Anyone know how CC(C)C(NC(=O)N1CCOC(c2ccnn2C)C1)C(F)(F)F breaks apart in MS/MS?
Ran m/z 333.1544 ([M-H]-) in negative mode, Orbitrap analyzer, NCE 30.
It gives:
57.0341:2 66.0344:35 68.9952:2 81.0453:12 84.0450:100 123.0559:15 136.0875:54 137.0715:4 166.0980:56
